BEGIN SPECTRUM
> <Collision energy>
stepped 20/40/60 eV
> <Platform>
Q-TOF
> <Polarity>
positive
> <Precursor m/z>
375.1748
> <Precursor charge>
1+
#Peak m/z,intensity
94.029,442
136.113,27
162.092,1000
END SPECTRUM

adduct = [M+H]+
candidate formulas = C20H26N2O3S (+3.0 ppm), C17H24F2N2O5 (+5.9 ppm), C22H27ClO3 (+7.1 ppm); 90 CHNOPSFCl formulas within 10 ppm
formula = C20H26N2O3S
smiles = c1cc(C(=O)NC(CC)CS(=O)(=O)c2ccccc2)n(C2CCCC2)c1
name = N-[1-(benzenesulfonyl)butan-2-yl]-1-cyclopentyl-1H-pyrrole-2-carboxamide
